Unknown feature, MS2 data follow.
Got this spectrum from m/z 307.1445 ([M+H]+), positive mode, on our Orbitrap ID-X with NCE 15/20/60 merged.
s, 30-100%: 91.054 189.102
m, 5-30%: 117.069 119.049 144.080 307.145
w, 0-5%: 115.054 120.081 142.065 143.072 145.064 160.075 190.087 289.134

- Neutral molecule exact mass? 306.1368
- Which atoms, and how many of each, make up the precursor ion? C19H19N2O2+
- Give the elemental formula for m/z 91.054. C7H7+
- What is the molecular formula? C19H18N2O2
- SMILES: Cc1ccc(-c2cc(CNC(=O)Cc3ccccc3)no2)cc1
